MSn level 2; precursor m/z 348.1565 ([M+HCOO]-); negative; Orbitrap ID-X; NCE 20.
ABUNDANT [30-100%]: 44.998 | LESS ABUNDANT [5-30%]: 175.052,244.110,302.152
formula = C16H21N3O3
fragments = 302.152 C16H20N3O3-; 244.110 C13H14N3O2-
smiles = CCC(O)c1nc2ccccc2n1CC(=O)N1CCOCC1
